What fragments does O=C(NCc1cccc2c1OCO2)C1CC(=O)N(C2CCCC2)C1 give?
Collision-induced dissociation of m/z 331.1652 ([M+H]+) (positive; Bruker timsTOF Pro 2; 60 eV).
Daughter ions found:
135.0445 100% "C8H7O2+"
77.0389 28% "C6H5+"
105.0346 26% "C7H5O+"
79.0541 20% "C6H7+"
84.0447 4% "C4H6NO+"
131.0500 3% "C9H7O+"
98.0974 3% "C6H12N+"
93.0334 3% "C6H5O+"
99.1016 2%
173.0610 2% "C11H9O2+"
Ion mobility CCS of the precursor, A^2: 199.9
